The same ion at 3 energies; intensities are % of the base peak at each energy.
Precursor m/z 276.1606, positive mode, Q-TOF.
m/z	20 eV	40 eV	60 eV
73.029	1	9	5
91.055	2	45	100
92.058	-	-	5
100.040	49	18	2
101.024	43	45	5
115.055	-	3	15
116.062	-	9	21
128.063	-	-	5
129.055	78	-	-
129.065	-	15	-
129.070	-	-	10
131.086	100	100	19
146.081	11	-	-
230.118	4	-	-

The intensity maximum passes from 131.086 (C10H11+) at low energy to 91.055 (C7H7+) at high energy.
Precursor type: [M+H]+
Give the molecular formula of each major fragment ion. 146.081 C6H12NO3+, 131.086 C10H11+, 129.055 C6H9O3+, 116.062 C9H8+, 115.055 C9H7+, 101.024 C4H5O3+, 100.040 C4H6NO2+, 91.055 C7H7+
Determine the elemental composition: C16H21NO3
SMILES: CCOC(=O)CCC(=O)NC1(C)Cc2ccccc2C1
Name: ethyl 3-[(2-methyl-2,3-dihydro-1H-inden-2-yl)carbamoyl]propanoate
